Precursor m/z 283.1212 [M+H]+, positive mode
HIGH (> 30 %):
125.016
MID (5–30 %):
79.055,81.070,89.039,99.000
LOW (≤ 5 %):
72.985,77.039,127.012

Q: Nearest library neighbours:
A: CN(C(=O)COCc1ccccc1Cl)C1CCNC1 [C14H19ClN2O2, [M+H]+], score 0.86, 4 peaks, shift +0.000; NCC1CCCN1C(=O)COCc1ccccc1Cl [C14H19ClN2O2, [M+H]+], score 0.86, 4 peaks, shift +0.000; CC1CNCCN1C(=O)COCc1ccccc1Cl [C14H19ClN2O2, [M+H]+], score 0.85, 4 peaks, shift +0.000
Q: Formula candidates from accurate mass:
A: C11H22O6S (+0.8 ppm), C14H19ClN2O2 (+1.5 ppm), C12H15F5N2 (-5.7 ppm), C9H19FN4O3S (-8.0 ppm); 27 CHNOPSFCl formulas within 10 ppm
Q: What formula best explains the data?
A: C14H19ClN2O2
Q: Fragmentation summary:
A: 125.016 C7H6Cl+; 89.039 C7H5+; 81.070 C6H9+
Q: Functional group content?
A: urea; benzene ring; aryl chloride
Q: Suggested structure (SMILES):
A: O=C(NCc1cccc(Cl)c1)NCC1CCCOC1
Q: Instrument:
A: Bruker timsTOF Pro 2
Q: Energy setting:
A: 60 eV
Q: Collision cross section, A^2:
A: 165.6
